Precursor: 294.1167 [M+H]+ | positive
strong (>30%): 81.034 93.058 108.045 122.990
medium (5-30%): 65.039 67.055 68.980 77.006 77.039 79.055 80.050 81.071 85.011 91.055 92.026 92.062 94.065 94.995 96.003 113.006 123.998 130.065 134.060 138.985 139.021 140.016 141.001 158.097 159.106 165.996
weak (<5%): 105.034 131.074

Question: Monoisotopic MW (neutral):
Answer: 293.1086
Question: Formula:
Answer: C15H19NO3S
Question: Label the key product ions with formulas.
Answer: 122.990 C6H3OS+; 108.045 C6H6NO+; 94.995 C5H3S+; 93.058 C6H7N+; 81.034 C5H5O+
Question: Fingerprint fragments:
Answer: 77.039 = phenyl
Question: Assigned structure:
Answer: CCS(=O)(=O)c1ccc(NC(=O)CC2C=CCC2)cc1
Question: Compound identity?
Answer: 2-(cyclopent-2-en-1-yl)-N-[4-(ethanesulfonyl)phenyl]acetamide
Question: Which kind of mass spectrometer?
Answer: Bruker timsTOF Pro 2
Question: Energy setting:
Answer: 60 eV
Question: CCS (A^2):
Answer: 175.2
